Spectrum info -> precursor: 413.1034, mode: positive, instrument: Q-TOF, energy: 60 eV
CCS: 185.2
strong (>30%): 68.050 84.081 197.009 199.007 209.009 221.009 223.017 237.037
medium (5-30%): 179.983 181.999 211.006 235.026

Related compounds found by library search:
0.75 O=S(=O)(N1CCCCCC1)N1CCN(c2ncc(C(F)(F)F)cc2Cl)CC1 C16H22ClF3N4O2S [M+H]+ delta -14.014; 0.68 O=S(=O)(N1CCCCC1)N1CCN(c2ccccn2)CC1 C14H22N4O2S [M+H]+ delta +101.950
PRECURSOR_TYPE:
[M+H]+
Which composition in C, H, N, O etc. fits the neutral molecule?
C15H20ClF3N4O2S
Precursor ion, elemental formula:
C15H21ClF3N4O2S+
Product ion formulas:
221.009 C8H5ClF3N2+; 179.983 C6H2ClF3N+; 84.081 C5H10N+; 68.050 C4H6N+
Which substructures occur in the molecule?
sulfonamide, pyridine, piperidine, piperazine, trifluoromethyl, aryl chloride
Any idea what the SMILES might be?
O=S(=O)(N1CCCCC1)N1CCN(c2ncc(C(F)(F)F)cc2Cl)CC1
